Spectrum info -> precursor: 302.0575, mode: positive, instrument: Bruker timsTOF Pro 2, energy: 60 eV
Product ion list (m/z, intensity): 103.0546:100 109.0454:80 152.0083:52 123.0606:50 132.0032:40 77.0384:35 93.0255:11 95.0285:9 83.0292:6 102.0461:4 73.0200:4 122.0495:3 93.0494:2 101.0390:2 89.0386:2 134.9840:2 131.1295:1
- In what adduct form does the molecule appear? [M+H]+
- State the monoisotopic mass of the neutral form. 301.0497
- What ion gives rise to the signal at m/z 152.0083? C3H4F2N3S+
- Any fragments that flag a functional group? 77.0384 = phenyl
- Give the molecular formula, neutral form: C12H10F3N3OS
- Index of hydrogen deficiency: 8
- Structural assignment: O=C(CCc1ccccc1F)Nc1nnc(C(F)F)s1
